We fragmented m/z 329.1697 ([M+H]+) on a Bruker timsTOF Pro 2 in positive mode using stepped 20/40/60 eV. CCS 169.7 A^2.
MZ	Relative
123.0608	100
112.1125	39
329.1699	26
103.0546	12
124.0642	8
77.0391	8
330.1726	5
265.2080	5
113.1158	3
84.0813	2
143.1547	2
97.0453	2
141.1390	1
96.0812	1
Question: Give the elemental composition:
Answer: C16H25FN2O2S
Question: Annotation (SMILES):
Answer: Cc1ccc(CS(=O)(=O)N(C)C2CCN(C)C(C)C2)c(F)c1
